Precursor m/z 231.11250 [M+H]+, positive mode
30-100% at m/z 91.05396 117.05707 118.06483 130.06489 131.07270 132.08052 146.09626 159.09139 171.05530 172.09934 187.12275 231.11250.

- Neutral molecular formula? C13H14N2O2
- Calculated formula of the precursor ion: C13H15N2O2+
- Which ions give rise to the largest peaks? 187.12275 C12H15N2+; 172.09934 C11H12N2+; 171.05530 C10H7N2O+; 159.09139 C10H11N2+; 91.05396 C7H7+
- In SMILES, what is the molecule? CCc1c(C(=O)O)cnn1-c1ccccc1C
- Which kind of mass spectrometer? Orbitrap ID-X
- CE: 45% (normalized)
